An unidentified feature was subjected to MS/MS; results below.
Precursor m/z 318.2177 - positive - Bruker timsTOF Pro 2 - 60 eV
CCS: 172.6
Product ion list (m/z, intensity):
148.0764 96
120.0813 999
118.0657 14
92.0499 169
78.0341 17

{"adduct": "[M+H]+", "neutral_mass": "317.2103", "precursor_ion": "C18H28N3O2+", "formula": "C18H27N3O2", "groups": "amide; pyridine; pyrrolidine", "smiles": "CCN(CC)C(=O)C1CCCN1C(=O)CCCc1ccccn1"}
